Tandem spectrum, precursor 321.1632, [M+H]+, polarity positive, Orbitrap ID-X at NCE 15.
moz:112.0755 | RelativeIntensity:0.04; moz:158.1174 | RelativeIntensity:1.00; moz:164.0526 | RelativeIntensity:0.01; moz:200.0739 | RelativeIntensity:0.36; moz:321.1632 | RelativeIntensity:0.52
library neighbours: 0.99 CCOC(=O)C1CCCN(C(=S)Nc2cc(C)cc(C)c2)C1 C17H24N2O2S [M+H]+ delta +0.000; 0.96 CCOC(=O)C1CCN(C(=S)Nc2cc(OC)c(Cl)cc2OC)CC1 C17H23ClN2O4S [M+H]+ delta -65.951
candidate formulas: C17H24N2O2S (+0.2 ppm), C15H18F2N6 (-0.6 ppm), C25H20 (-1.8 ppm), C10H24N8S2 (-1.9 ppm), C12H24F4N2OS (+4.3 ppm); 15 CHNOPSFCl formulas within 5 ppm
formula: C17H24N2O2S
smiles: CCOC(=O)C1CCN(C(=S)NCCc2ccccc2)CC1
